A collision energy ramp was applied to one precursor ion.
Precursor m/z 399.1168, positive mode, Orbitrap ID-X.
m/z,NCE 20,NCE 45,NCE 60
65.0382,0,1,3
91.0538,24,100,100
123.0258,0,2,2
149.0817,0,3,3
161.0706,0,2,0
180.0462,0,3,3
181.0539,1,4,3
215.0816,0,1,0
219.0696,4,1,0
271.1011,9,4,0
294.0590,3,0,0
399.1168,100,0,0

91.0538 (C7H7+) becomes the base peak at high energy, while 399.1168 (C17H19N8S2+) holds that role at low energy.
Question: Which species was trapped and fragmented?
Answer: [M+H]+
Question: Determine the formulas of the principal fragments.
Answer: 91.0538 C7H7+
Question: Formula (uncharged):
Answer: C17H18N8S2
Question: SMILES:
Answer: c1ccccc1CSc1nnc(CSc2nc3nc(C)cc(C)n3n2)n1N
